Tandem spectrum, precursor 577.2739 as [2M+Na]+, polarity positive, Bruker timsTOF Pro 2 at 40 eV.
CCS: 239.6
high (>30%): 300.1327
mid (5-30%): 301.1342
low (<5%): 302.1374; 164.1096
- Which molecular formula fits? C14H19N3O3
- Assigned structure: CNC(=O)NCC(=O)N1CC(C)Oc2cc(C)ccc21
